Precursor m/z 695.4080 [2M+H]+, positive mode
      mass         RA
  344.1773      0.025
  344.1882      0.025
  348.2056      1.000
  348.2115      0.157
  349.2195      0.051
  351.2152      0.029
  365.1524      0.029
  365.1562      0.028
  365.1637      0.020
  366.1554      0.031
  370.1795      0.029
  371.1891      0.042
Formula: C19H26FN3O2
Groups: amide; secondary amine; benzene ring; pyrrolidine; aryl fluoride
Smiles: NC(=O)C(NC1CCN(C(=O)C2CCCCC2)C1)c1ccc(F)cc1
Instrument: Bruker timsTOF Pro 2
Collision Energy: 20 eV
Ccs: 263.8
